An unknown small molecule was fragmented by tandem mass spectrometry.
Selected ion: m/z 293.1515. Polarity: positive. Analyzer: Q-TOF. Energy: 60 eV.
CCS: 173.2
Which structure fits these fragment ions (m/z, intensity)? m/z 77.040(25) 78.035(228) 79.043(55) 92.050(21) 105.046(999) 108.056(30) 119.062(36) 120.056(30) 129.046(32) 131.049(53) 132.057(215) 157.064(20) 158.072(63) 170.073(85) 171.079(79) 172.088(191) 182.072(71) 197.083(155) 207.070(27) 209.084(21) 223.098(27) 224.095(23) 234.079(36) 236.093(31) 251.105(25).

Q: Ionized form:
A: [M+H]+
Q: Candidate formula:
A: C16H16N6
Q: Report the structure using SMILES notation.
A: C=CCn1cc(Nc2cc(C)nc(-c3ccccn3)n2)cn1
